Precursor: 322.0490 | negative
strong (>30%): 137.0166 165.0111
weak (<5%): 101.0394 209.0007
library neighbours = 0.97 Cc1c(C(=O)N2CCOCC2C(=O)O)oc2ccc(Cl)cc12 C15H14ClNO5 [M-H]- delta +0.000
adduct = [M-H]-
neutral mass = 323.0561
candidate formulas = C15H14ClNO5 (+0.7 ppm), C10H20ClF2NO2S2 (-9.1 ppm), C15H15Cl2N3O (-9.1 ppm), C18H10FNO4 (-9.6 ppm); 84 CHNOPSFCl formulas within 10 ppm
formula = C15H14ClNO5
groups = carboxylic acid, amide, benzene ring, morpholine, furan, aryl chloride
smiles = Cc1c(C(=O)N2CCOCC2C(=O)O)oc2c(Cl)cccc12
instrument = Bruker timsTOF Pro 2
collision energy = 40 eV
ccs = 174.8
